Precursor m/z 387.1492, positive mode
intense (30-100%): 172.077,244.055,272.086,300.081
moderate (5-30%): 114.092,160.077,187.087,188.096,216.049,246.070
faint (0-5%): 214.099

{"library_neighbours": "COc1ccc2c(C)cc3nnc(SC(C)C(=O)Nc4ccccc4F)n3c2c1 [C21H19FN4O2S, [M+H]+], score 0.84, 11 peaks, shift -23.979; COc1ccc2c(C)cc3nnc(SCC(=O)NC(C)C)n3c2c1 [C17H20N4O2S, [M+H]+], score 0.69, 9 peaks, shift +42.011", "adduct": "[M+H]+", "neutral_mass": "386.1413", "formula": "C19H22N4O3S", "precursor_ion": "C19H23N4O3S+", "fragments": "300.081 C15H14N3O2S+, 272.086 C14H14N3OS+, 246.070 C12H12N3OS+, 244.055 C12H10N3OS+, 114.092 C6H12NO+", "smiles": "COc1ccc2c(C)cc3nnc(SC(C)C(=O)N4CCOCC4)n3c2c1", "name": "2-({8-methoxy-5-methyl-[1,2,4]triazolo[4,3-a]quinolin-1-yl}sulfanyl)-1-(morpholin-4-yl)propan-1-one", "instrument": "Bruker timsTOF Pro 2", "collision_energy": "40 eV", "ccs": "186.5"}
